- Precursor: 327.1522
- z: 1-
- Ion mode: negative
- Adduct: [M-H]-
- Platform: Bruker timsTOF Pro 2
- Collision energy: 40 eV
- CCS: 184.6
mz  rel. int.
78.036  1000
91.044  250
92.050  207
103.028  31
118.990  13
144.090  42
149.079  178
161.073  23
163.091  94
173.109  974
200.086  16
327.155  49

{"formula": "C19H21FN2O2", "smiles": "CC1(Cc2ccc(F)cc2)CCCN1Cc1cncc(C(=O)O)c1"}
